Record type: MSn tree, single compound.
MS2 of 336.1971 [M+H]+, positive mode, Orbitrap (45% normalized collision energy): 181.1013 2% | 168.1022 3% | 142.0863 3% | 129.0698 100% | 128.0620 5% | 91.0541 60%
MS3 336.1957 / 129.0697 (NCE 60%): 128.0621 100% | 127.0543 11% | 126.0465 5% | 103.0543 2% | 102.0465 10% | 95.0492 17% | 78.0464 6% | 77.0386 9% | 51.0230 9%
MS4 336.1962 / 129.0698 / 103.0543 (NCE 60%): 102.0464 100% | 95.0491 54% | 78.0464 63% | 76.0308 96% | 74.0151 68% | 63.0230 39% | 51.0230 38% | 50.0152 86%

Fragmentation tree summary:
C22H26NO2+, minus C12H17NO2 gives C10H9+, minus C2H2 gives C8H7+
What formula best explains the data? C22H25NO2. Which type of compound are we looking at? Benzene and substituted derivatives / Diphenylmethanes. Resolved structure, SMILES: O=C(O)C1CCCN(CCC=C(c2ccccc2)c2ccccc2)C1.
